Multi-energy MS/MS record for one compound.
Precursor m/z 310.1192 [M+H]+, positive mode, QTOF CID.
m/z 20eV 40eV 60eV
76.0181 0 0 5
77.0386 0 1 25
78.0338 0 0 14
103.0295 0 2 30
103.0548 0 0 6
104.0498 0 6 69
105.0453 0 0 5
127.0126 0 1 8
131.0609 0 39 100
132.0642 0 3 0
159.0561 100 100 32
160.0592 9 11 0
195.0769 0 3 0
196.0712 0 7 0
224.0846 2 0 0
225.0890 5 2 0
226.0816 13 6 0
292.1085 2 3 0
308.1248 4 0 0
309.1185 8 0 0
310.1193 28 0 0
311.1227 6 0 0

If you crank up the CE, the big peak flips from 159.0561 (C9H7N2O+) to 131.0609 (C8H7N2+).
Question: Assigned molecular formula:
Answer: C17H15N3O3
Question: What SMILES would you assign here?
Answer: N(C(=O)c1cn2c(C)cccc2n1)c1ccc(C(=O)OC)cc1
